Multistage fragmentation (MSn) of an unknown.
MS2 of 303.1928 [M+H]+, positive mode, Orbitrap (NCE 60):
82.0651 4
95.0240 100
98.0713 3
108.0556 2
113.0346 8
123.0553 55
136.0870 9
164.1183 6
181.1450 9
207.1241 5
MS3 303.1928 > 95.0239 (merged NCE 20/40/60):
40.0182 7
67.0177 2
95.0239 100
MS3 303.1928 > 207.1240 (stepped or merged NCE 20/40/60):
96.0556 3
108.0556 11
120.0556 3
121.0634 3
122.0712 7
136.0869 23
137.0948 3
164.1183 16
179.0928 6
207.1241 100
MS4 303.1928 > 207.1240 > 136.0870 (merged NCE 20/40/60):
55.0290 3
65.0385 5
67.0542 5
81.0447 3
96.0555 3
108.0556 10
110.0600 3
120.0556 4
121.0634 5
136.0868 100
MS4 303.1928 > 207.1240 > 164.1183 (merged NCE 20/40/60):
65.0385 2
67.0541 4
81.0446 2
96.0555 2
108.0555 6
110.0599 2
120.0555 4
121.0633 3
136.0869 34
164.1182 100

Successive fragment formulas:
C15H23N6O+ -(C11H20N4)-> C4H3N2O+
C15H23N6O+ -(C5H8N2)-> C10H15N4O+ -(C3H5NO)-> C7H10N3+
C15H23N6O+ -(C5H8N2)-> C10H15N4O+ -(CHNO)-> C9H14N3+
{"formula": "C15H22N6O", "smiles": "CCn1cnnc1C1CCN(C(=O)c2ccnn2CC)CC1", "name": "1-(1-ETHYL-1H-PYRAZOLE-5-CARBONYL)-4-(4-ETHYL-4H-1,2,4-TRIAZOL-3-YL)PIPERIDINE"}
